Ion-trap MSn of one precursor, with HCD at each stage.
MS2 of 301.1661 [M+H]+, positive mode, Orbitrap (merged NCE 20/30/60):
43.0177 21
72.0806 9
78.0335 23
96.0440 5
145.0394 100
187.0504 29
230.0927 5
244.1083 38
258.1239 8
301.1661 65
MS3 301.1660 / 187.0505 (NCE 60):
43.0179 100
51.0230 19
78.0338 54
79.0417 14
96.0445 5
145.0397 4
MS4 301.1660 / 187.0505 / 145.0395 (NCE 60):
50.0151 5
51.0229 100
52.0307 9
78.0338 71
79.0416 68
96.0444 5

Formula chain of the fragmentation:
C16H21N4O2+, minus C6H14N2 gives C10H7N2O2+, minus C2H2O gives C8H5N2O+
1. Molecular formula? C16H20N4O2
2. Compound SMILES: Cc1onc(-c2cccnc2)c1C(=O)N1CCCN(C)CC1
